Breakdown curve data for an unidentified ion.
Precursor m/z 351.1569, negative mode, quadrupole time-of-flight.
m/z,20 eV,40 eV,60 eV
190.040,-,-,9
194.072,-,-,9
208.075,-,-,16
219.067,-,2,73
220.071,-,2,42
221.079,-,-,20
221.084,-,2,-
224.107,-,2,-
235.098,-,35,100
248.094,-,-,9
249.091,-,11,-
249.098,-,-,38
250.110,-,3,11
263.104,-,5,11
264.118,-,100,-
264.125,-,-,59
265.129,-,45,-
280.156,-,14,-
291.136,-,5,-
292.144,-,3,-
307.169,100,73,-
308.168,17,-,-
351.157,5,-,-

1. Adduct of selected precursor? [M-H]-
2. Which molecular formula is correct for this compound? C18H20N6O2
3. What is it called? 6-{2-[2-(dimethylamino)pyrimidin-5-yl]ethenyl}-1-(propan-2-yl)-1H-pyrazolo[3,4-b]pyridine-4-carboxylic acid
4. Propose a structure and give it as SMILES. CC(C)n1ncc2c(C(=O)O)cc(C=Cc3cnc(N(C)C)nc3)nc21
